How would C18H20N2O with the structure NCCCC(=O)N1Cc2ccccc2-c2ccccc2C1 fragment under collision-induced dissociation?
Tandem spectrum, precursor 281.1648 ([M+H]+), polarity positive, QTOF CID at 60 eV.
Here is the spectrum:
S, >30%: 178.079, 179.086 | M, 5-30%: 177.071, 152.063 | W, <5%: 176.063, 165.071
